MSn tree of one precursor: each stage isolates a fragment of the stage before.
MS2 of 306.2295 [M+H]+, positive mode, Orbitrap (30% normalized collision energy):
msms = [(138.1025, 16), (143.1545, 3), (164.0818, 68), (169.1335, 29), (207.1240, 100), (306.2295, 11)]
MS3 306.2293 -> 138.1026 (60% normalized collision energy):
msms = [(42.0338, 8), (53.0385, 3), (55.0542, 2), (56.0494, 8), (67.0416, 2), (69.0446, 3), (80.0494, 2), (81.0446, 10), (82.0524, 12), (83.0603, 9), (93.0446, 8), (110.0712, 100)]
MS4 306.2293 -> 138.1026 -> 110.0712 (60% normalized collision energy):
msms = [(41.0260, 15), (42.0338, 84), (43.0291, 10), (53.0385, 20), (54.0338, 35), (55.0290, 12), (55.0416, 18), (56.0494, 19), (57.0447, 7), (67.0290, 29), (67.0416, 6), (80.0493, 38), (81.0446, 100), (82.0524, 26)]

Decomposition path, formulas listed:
C16H28N5O+ -(C9H16N2O)-> C7H12N3+ -(C2H4)-> C5H8N3+
Give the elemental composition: C16H27N5O
Connectivity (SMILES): Cc1nn2c(c1C(=O)NCCN1CCCC(C)C1)NCCC2
